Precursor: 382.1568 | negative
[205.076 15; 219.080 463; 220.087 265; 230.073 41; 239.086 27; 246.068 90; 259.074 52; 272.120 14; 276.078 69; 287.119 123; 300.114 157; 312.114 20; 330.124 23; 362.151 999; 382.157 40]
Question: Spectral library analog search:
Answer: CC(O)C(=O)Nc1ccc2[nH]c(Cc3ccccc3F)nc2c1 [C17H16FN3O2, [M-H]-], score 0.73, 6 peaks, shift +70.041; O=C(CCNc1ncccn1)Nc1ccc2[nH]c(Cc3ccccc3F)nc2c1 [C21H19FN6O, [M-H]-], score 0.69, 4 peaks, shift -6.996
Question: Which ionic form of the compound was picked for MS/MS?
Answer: [M-H]-
Question: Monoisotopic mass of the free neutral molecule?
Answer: 383.1645
Question: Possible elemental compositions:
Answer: C21H22FN3O3 (-1.2 ppm), C16H31ClNO5P (+3.2 ppm), C14H27F2N5OS2 (+4.1 ppm), C18H32Cl2FNS (+6.3 ppm), C13H23F2N5O6 (+6.4 ppm); 83 CHNOPSFCl formulas within 10 ppm
Question: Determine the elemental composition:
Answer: C21H22FN3O3
Question: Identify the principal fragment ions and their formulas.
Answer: 362.151 C21H20N3O3-, 300.114 C19H14N3O-, 220.087 C14H10N3-
Question: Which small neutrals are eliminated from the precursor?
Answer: FH (hydrogen fluoride) to 362.151
Question: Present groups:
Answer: amide, methoxy, benzene ring, imidazole, aryl fluoride
Question: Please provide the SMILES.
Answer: COC(C(=O)Nc1ccc2[nH]c(Cc3ccccc3F)nc2c1)C1CCOC1
Question: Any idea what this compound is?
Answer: N-{2-[(2-fluorophenyl)methyl]-1H-1,3-benzodiazol-5-yl}-2-methoxy-2-(oxolan-3-yl)acetamide
Question: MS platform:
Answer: Bruker timsTOF Pro 2
Question: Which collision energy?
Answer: 40 eV
Question: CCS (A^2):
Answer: 215.1
